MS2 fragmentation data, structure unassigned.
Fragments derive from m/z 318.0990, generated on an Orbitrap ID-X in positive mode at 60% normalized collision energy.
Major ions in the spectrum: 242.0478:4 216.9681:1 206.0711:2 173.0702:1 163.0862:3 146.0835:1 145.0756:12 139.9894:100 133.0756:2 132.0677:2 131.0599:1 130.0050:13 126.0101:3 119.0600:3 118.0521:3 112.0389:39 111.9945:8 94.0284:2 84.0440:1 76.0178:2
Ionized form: [M+H]+. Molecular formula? C16H16ClN3O2. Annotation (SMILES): O=C(Nc1ccccc1N1CCOCC1)c1cccnc1Cl.
